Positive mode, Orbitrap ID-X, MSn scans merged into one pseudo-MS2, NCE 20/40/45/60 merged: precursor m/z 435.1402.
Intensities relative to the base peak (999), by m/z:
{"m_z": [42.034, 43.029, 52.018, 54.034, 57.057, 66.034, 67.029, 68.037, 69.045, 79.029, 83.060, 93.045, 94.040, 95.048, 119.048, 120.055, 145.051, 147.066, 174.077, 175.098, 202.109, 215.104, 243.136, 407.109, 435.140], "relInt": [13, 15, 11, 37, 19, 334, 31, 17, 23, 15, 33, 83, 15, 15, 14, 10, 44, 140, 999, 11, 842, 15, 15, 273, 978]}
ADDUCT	[M+H]+
NEUTRAL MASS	434.1337
CANDIDATE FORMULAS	C17H30F3O3PS2 (+0.7 ppm), C19H20F2N6O2S (-1.7 ppm), C22H27O5PS (+2.9 ppm), C14H23F5N6S2 (-3.8 ppm), C21H23FN2O5S (+4.0 ppm); 128 CHNOPSFCl formulas within 5 ppm
FORMULA	C19H20F2N6O2S
FRAGMENTS	202.109 C10H12N5+; 174.077 C8H8N5+; 66.034 C4H4N+
SMILES	n1nc(C2CCC2)n2nc(N3CC(N(C)S(=O)(=O)c4cc(F)cc(F)c4)C3)ccc12
